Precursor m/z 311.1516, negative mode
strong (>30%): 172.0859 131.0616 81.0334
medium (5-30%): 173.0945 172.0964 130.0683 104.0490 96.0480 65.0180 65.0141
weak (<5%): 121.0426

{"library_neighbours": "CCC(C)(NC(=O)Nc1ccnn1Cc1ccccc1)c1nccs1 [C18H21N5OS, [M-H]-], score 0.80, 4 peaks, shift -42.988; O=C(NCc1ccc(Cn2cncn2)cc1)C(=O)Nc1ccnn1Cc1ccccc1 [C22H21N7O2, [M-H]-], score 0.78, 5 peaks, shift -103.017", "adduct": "[M-H]-", "formula": "C17H20N4O2", "fragments": "81.0334 C5H5O-, 65.0141 C3HN2-", "smiles": "Cc1ccc(-n2ccc(NC(=O)CC3CCCC(=O)N3)n2)cc1", "instrument": "Bruker timsTOF Pro 2", "collision_energy": "60 eV", "ccs": "187.3"}
